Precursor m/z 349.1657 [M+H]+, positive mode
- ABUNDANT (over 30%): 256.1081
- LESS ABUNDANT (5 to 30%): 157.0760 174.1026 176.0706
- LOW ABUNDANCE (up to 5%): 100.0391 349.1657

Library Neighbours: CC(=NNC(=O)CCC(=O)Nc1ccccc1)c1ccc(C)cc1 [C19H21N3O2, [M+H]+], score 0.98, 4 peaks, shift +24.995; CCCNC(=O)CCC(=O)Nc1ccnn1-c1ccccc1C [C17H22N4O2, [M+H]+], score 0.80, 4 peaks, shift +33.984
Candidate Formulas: C20H20N4O2 (-0.6 ppm), C14H27F3O4S (+0.6 ppm), C13H20N10S (-2.6 ppm), C10H26FN4O6P (+2.9 ppm), C9H23ClF2N8O2 (-4.7 ppm); 31 CHNOPSFCl formulas within 5 ppm
Formula: C20H20N4O2
Smiles: Cc1[nH]c2ccccc2c1C=NNC(=O)CCC(=O)Nc1ccccc1
Instrument: Orbitrap ID-X
Collision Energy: 20% (normalized)
